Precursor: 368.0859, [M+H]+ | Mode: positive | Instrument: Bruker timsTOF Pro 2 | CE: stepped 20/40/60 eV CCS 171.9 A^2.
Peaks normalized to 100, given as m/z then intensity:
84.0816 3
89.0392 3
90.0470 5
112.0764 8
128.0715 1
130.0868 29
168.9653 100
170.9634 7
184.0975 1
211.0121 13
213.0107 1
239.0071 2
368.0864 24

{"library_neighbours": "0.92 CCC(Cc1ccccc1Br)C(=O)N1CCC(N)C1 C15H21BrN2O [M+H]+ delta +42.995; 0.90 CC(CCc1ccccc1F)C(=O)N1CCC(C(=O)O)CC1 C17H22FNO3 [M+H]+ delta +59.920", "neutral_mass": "367.0783", "formula": "C17H22BrNO3", "precursor_ion": "C17H23BrNO3+", "fragments": "211.0121 C10H12Br+, 168.9653 C7H6Br+, 130.0868 C6H12NO2+", "smiles": "CCC(Cc1ccccc1Br)C(=O)N1CCC(C(=O)O)CC1"}
